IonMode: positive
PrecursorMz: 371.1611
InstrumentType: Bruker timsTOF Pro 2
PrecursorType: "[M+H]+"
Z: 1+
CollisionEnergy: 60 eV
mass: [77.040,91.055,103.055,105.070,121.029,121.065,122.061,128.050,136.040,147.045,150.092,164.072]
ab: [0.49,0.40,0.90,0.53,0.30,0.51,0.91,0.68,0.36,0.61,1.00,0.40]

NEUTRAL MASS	370.1529
PRECURSOR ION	C20H23N2O5+
FRAGMENTS	150.092 C9H12NO+; 122.061 C7H8NO+; 103.055 C8H7+
DIAGNOSTIC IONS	91.055 = benzyl/tropylium, 77.040 = phenyl
FORMULA	C20H22N2O5
RDBE	11
GROUPS	carboxylic acid; amide; benzene ring
SMILES	CCOc1ccccc1C(CC(=O)Nc1ccc(C(=O)O)cc1)NC(C)=O
NAME	4-[3-acetamido-3-(2-ethoxyphenyl)propanamido]benzoic acid
